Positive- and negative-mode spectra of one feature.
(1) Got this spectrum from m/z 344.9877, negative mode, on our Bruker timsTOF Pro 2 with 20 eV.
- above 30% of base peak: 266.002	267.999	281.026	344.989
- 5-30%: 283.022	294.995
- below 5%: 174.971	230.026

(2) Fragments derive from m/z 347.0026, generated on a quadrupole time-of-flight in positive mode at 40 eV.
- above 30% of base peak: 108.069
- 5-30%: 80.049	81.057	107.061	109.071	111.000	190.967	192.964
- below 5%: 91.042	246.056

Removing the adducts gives 345.9950 from 344.9877 as [M-H]-; 345.9953 from 347.0026 as [M+H]+.
Which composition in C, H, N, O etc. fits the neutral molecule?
C13H12Cl2N2O3S
Note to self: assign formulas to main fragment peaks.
from the [M+H]+ precursor, 111.000 C6H4Cl+, 108.069 C6H8N2+, 107.061 C6H7N2+, 91.042 C6H5N+, 80.049 C5H6N+
Can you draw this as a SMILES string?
COc1c(S(=O)(=O)Nc2ncccc2C)ccc(Cl)c1Cl
